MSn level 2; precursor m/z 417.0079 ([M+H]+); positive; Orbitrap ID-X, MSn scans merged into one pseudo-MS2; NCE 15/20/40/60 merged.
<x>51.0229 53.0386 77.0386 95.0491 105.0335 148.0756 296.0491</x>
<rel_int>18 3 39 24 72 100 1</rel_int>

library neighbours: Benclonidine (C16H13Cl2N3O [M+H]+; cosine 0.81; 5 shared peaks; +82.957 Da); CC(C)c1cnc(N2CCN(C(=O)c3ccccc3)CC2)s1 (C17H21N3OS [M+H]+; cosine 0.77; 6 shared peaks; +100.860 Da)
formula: C16H14Cl2N2O5S
precursor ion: C16H15Cl2N2O5S+
fragments: 148.0756 C9H10NO+; 105.0335 C7H5O+; 77.0386 C6H5+
smiles: NS(=O)(=O)c1cc(C(=O)OCCNC(=O)c2ccccc2)c(Cl)cc1Cl
